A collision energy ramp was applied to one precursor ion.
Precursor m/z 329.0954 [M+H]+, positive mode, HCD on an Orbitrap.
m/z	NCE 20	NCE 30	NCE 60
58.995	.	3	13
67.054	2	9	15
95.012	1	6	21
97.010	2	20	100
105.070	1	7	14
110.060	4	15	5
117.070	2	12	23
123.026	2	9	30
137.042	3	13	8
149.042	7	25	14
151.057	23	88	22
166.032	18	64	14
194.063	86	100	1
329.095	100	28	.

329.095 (C17H17N2O3S+) is most intense at low collision energy but is overtaken by 97.010 (C5H5S+) at high collision energy.
FRAGMENTS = 194.063 C10H12NOS+; 166.032 C8H8NOS+; 151.057 C9H11S+; 149.042 C9H9S+; 137.042 C8H9S+; 123.026 C7H7S+; 110.060 C6H8NO+; 97.010 C5H5S+
FORMULA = C17H16N2O3S
SMILES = c1c(C(=O)N2CCC(c3cccs3)CC2)noc1-c1ccco1
